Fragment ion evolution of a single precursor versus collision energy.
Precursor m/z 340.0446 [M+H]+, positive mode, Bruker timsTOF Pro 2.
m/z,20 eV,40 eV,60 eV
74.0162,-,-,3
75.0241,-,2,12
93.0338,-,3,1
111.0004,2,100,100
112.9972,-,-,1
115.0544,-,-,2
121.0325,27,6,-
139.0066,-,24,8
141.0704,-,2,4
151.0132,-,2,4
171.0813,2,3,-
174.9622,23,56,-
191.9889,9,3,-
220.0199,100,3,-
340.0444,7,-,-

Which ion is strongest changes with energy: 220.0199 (C8H11ClNO2S+) at the low end, 111.0004 (C6H4Cl+) at the high end.
Note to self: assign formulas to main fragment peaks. 220.0199 C8H11ClNO2S+, 174.9622 C6H4ClO2S+, 121.0325 C4H9O2S+, 111.0004 C6H4Cl+, 75.0241 C6H3+. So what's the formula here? C12H18ClNO4S2. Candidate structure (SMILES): CCN(C(C)CS(C)(=O)=O)S(=O)(=O)c1ccccc1Cl.
